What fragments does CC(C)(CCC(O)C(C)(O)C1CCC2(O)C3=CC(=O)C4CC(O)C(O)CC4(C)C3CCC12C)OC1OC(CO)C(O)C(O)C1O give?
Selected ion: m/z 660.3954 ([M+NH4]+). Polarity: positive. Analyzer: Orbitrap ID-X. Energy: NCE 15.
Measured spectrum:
427.284, 100
445.294, 96
303.196, 38
463.305, 35
143.107, 13
625.356, 8
409.274, 8
347.221, 7
329.211, 5
301.180, 4
371.221, 4
99.081, 3
589.338, 3
353.211, 3
607.349, 2
